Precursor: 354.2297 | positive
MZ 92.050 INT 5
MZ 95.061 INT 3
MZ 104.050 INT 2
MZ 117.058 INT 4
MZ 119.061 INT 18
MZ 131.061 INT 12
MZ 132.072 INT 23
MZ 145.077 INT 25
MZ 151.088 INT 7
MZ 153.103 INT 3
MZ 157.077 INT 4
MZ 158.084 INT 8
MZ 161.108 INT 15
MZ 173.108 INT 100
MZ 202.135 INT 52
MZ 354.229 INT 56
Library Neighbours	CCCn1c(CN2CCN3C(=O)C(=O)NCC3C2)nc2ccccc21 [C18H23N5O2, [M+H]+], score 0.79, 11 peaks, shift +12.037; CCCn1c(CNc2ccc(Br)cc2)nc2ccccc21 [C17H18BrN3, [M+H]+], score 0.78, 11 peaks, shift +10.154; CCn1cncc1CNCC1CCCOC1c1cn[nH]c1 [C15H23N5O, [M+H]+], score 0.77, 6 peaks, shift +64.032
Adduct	[M+H]+
Neutral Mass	353.2216
Formula	C20H27N5O
Smiles	CCCn1c(CNCC2CCOC2c2ccnn2C)nc2ccccc21
Instrument	Bruker timsTOF Pro 2
Collision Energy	stepped 20/40/60 eV
Ccs	183.1
